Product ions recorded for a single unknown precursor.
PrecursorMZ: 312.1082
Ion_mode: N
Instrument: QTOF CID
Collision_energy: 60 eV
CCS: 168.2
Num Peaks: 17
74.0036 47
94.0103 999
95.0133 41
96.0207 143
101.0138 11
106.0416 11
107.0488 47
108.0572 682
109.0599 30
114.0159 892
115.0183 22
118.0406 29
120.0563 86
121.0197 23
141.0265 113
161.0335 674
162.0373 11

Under [M-H]-, neutral M equals 312.1082 + 1.0073 = 313.1155 Da.
Of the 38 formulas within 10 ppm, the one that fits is C13H14F3N5O (+1.4 ppm, RDBE 8).
Candidate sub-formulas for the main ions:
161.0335 C6H4F3N2-, loss of C7H9N3O
141.0265 C6H3F2N2-, loss of C7H10FN3O
120.0563 C6H6N3-, loss of C7H7F3N2O
108.0572 C5H6N3-, loss of C8H7F3N2O
96.0207 C3H2N3O-, loss of C10H11F3N2
Substructure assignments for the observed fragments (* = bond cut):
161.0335 *Nc1ccc(C(F)(F)F)cn1
96.0207 *OC(*)c1ncn[nH]1
Final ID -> C(F)(F)(F)c1ccc(NCC2CCOC2c2ncn[nH]2)nc1 | C13H14F3N5O
